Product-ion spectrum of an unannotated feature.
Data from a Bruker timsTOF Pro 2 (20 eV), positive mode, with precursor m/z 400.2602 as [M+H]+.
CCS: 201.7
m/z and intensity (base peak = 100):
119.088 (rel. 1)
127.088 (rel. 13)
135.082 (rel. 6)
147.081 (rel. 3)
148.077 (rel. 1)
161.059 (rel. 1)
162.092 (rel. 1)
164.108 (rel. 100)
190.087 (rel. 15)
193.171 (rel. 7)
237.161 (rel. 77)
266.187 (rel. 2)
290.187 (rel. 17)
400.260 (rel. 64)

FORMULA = C23H33N3O3
SMILES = CC1=C(c2ccco2)CN(C(=O)NC2CCN(C(=O)C3CCCCC3)CC2)CC1
